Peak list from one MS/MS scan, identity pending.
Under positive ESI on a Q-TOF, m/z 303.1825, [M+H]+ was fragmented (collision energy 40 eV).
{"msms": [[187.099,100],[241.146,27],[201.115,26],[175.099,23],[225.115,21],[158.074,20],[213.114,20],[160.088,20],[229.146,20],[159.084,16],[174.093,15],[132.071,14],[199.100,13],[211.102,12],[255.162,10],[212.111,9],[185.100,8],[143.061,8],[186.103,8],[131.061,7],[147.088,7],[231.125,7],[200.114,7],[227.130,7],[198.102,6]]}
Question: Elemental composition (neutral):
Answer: C16H22N4O2
Question: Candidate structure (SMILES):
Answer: Cc1cnn(-c2cccc(N3CC(CO)OC(C)(C)C3)n2)c1
